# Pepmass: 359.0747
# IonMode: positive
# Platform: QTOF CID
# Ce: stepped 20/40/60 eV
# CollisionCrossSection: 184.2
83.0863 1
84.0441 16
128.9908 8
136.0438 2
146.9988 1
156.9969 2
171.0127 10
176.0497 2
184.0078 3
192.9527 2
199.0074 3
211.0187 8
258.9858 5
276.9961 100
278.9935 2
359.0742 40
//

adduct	[M+H]+
fragments	276.9961 C8H7ClFN4O2S+; 258.9858 C8H5ClFN4OS+; 128.9908 C6H3ClF+
formula	C14H16ClFN4O2S
rdbe	8
smiles	O=S(=O)(Nc1ncn(C2CCCCC2)n1)c1cc(F)cc(Cl)c1
